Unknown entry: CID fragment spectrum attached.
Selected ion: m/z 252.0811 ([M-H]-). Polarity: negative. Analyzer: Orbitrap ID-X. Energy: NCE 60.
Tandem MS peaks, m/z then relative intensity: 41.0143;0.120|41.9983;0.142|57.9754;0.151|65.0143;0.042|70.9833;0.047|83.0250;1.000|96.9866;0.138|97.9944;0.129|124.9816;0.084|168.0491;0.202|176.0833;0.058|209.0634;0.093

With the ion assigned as [M-H]-, the free molecule has mass 252.0811 + 1.0073 = 253.0884.
Formula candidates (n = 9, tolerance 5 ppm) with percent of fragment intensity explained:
C11H15N3O2S -0.5 ppm, 100%
C10H17ClFNO3 +1.1 ppm, 27%
C6H16ClN7S +2.9 ppm, 48%
C8H13F2N3O4 +3.8 ppm, 63%
C8H16FN3O3S -5.0 ppm, 94%
Best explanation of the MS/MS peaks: C11H15N3O2S (-0.5 ppm, RDBE 6).
Given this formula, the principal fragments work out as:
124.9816 C4HN2OS-, loss of C7H13NO
97.9944 C3H2N2S-, loss of C8H12NO2
96.9866 C3HN2S-, loss of C8H13NO2
41.9983 CNO-, loss of C10H14N2OS; cyanate
Structural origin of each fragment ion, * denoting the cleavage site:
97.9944 *Nc1nc(*)cs1
96.9866 *Nc1nc(*)cs1
Output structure CC(=O)Nc1nc(C(=O)N2CCCCC2)cs1, formula C11H15N3O2S.
